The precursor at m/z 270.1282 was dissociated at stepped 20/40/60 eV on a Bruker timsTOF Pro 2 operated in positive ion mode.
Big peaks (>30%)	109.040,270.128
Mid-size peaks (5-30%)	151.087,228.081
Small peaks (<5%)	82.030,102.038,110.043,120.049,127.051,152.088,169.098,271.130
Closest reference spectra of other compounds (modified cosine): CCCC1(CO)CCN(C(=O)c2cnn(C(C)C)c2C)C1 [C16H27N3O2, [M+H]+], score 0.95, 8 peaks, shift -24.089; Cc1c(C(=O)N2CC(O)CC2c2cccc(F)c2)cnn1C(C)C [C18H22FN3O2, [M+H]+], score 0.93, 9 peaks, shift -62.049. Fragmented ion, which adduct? [M+H]+. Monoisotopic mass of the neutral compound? 269.1198. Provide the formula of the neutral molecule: C12H19N3O2S. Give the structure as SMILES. C1CS(=O)CCN1C(=O)c1cnn(C(C)C)c1C.
